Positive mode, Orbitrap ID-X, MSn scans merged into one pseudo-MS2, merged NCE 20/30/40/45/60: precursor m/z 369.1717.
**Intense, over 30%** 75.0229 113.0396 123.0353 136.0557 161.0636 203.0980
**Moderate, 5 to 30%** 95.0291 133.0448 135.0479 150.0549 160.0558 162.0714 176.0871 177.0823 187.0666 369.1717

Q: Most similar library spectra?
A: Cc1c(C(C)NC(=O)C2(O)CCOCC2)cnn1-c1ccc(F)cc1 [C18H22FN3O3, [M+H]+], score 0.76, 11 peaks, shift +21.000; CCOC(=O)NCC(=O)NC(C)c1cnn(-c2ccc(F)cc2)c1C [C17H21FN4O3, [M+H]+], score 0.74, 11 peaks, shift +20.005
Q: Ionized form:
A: [M+H]+
Q: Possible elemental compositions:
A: C10H19F3N10O2 (-0.1 ppm), C16H26F2O7 (-0.6 ppm), C20H21FN4O2 (-1.2 ppm), C17H22F2N4O3 (-4.3 ppm); 35 CHNOPSFCl formulas within 5 ppm
Q: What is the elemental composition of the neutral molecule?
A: C20H21FN4O2
Q: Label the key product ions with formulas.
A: 203.0980 C12H12FN2+; 177.0823 C10H10FN2+; 75.0229 C6H3+
Q: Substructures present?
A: amide; benzene ring; pyrazole; aryl fluoride
Q: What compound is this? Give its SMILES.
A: Cc1c(C(C)NC(=O)c2onc3c2CCCC3)cnn1-c1ccc(F)cc1
